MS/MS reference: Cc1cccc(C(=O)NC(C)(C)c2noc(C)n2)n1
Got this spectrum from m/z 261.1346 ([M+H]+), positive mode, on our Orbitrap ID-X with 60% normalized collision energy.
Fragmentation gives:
43.0177 8; 43.0290 11 "CH3N2+"; 65.0383 13; 83.0601 2 "C4H7N2+"; 92.0492 29 "C6H6N+"; 110.0597 100 "C6H8NO+"; 119.0601 3 "C7H7N2+"; 138.0548 5.
